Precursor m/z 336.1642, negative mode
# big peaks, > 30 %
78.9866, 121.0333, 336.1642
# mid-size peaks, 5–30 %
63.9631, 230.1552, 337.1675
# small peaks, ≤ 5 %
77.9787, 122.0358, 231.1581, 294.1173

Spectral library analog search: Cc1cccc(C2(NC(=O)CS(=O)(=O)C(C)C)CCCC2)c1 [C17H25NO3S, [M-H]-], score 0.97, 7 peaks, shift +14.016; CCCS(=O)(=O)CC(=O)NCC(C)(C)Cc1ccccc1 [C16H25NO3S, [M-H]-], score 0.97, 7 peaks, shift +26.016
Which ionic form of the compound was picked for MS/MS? [M-H]-
Exact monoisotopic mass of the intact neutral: 337.1712
Formulas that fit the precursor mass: C18H27NO3S (+0.9 ppm), C14H26F2N3O2P (-4.7 ppm), C15H29Cl2N3O (+8.0 ppm), C8H22F3N7O4 (+8.7 ppm), C14H23N7OS (+8.9 ppm); 30 CHNOPSFCl formulas within 10 ppm
Predicted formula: C18H27NO3S
Which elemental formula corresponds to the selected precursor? C18H26NO3S-
Fragment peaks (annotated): 230.1552 C15H20NO-; 121.0333 C4H9O2S-; 78.9866 CH3O2S-; 63.9631 O2S-
Substructures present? amide, sulfone, benzene ring
What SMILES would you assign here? CC(C)S(=O)(=O)CC(=O)NC1CCCCC1Cc1ccccc1
Annotated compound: N-(2-benzylcyclohexyl)-2-(propane-2-sulfonyl)acetamide
Instrument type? Bruker timsTOF Pro 2
CE: stepped 20/40/60 eV
Collision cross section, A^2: 185.0
